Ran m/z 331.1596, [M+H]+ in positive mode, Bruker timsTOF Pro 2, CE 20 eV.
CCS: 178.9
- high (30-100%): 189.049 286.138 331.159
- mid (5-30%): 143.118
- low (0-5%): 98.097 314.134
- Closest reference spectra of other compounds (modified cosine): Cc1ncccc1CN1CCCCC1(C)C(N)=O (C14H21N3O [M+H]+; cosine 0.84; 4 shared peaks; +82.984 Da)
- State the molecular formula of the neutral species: C17H22N4OS
- Which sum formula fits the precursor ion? C17H23N4OS+
- Tentative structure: CC1(C(N)=O)CCCCN1Cc1csc(Nc2ccccc2)n1
